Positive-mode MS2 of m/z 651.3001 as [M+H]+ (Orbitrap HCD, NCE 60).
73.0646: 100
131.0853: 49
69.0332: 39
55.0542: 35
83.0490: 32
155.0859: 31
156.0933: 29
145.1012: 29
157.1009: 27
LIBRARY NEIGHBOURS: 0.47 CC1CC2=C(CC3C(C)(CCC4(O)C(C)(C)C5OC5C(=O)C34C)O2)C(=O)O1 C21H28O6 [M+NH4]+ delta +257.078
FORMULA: C33H46O13
RDBE: 11
CLASS: Carboxylic acids and derivatives / Pentacarboxylic acids and derivatives
NP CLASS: Terpenoids / Diterpenoids
NAME: Clerodendrin b acetate
SMILES: CCC(C)(OC(C)=O)C(=O)OC1C(OC(C)=O)CC2C(C)(C3CC4C=COC4O3)C(C)CC(OC(C)=O)C2(COC(C)=O)C12CO2
REPORTED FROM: Volkameria inermis
